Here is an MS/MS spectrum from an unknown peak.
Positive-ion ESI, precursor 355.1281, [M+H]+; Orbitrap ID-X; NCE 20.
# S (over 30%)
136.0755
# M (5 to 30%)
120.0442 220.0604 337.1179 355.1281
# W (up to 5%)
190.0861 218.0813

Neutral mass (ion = [M+H]+): 355.1281 - 1.0073 = 354.1208 Da.
Mass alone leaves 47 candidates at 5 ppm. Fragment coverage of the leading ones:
C14H19ClN6O3 +0.3 ppm, 96%
C17H20F2N2O2S -1.5 ppm, 99%
C19H18N2O5 -2.1 ppm, 100%
C10H20FN6O5P -2.4 ppm, 100%
C12H18N8O3S -4.0 ppm, 100%
Rather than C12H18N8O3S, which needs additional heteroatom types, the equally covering C19H18N2O5 is selected (-2.1 ppm, RDBE 12).
The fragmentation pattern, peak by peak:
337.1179 C19H17N2O4+, loss of water (H2O)
220.0604 C11H10NO4+, loss of C8H9NO
136.0755 C8H10NO+, loss of C11H9NO4
120.0442 C7H6NO+, loss of C12H13NO4
Result: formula C19H18N2O5, SMILES COc1cccc(N2CC(C(=O)Nc3cccc(C(=O)O)c3)CC2=O)c1
